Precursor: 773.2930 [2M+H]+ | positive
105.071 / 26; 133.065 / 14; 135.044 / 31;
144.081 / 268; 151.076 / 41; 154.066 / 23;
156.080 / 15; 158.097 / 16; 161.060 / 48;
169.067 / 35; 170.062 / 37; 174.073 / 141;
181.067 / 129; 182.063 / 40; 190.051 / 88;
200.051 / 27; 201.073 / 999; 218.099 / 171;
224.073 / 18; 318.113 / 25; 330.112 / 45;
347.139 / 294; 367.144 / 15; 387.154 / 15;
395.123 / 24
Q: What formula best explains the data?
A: C21H20F2N2O3
Q: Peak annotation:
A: 347.139 C21H19N2O3+, 201.073 C10H11F2O2+, 144.081 C10H10N+
Q: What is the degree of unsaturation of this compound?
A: 12
Q: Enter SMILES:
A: COc1cc(CCNC(=O)Nc2cccc3ccccc23)ccc1OC(F)F
Q: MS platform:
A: Bruker timsTOF Pro 2
Q: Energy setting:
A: 60 eV
Q: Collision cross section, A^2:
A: 262.3
